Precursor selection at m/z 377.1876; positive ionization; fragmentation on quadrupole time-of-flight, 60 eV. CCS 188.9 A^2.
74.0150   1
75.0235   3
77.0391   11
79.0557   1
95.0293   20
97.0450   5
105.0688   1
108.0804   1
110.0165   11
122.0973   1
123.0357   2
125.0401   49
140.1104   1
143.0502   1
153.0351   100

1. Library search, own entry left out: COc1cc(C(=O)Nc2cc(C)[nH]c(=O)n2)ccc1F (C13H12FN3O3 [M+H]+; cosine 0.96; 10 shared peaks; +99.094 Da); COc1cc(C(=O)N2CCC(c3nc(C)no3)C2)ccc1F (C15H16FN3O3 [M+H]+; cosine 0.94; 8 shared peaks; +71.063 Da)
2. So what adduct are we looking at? [M+H]+
3. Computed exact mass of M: 376.1798
4. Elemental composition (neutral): C20H25FN2O4
5. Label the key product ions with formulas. 153.0351 C8H6FO2+, 125.0401 C7H6FO+, 110.0165 C6H3FO+, 95.0293 C6H4F+, 77.0391 C6H5+
6. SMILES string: COc1cc(C(=O)N2CCC3(CC2)CN(C(C)=O)C2COCC23)ccc1F
